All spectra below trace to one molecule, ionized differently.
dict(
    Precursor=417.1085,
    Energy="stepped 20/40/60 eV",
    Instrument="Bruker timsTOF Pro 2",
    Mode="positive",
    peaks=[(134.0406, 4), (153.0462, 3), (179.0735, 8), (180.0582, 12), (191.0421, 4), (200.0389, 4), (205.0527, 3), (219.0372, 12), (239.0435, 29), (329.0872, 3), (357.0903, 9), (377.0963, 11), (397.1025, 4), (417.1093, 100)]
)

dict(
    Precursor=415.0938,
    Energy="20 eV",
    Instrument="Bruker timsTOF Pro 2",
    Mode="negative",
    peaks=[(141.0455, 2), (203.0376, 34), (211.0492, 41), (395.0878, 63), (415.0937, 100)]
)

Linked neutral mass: 416.1012 from 417.1085 as [M+H]+, 416.1011 from 415.0938 as [M-H]-
formula	C19H12F4N6O
fragments	from the [M+H]+ precursor, 397.1025 C19H12F3N6O+, 377.0963 C19H11F2N6O+, 357.0903 C19H10FN6O+, 239.0435 C11H6F3N2O+, 219.0372 C11H5F2N2O+
smiles	O=C(Nc1ccc(-c2nc[nH]n2)cc1F)c1cnn(-c2ccccc2)c1C(F)(F)F
